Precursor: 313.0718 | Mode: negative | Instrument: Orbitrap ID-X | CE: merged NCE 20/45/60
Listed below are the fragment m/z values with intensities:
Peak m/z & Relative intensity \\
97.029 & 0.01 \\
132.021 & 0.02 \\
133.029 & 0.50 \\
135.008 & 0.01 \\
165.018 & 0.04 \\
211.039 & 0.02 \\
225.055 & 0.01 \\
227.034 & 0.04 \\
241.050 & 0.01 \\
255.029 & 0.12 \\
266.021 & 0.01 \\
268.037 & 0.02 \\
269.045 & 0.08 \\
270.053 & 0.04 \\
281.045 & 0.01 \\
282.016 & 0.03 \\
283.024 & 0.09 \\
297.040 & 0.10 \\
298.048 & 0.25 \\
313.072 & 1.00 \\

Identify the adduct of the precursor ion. [M-H]-
Neutral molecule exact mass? 314.0790
Can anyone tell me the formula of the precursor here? C17H13O6-
Peak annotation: 298.048 C16H10O6-; 297.040 C16H9O6-; 283.024 C15H7O6-; 269.045 C15H9O5-; 255.029 C14H7O5-
Any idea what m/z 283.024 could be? C15H7O6-
From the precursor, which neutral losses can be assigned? CH3 (a methyl radical) to 298.048
Which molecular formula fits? C17H14O6
rdbe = 11
What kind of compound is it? Phenylpropanoids and polyketides > Flavonoids
Substructures: phenol; methoxy; benzene ring
Compound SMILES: COc1cc(OC)c2c(=O)cc(-c3ccc(O)c(O)c3)oc2c1
